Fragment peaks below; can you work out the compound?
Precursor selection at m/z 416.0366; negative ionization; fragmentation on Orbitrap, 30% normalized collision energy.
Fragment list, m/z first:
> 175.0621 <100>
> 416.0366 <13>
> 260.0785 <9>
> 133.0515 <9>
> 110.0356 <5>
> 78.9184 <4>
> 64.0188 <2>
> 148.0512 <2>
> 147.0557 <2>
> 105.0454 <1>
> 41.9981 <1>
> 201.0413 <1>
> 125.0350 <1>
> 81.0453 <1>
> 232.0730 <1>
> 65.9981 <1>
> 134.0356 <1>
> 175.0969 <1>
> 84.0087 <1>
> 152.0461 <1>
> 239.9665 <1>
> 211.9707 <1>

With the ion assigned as [M-H]-, the free molecule has mass 416.0366 + 1.0073 = 417.0439.
Allowing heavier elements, C17H16BrN5O3 fits at +0.5 ppm (RDBE 12).
Top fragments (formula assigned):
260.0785 C11H10N5O3-, loss of C6H5Br
175.0621 C8H7N4O-, loss of C9H8BrNO2
133.0515 C6H5N4-, loss of C11H10BrNO3
78.9184 Br-, loss of C17H15N5O3; bromide
Formula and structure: C17H16BrN5O3; Cc1c(C(=O)NCC(O)c2cccc(Br)c2)cnn1-c1ccc(=O)[nH]n1
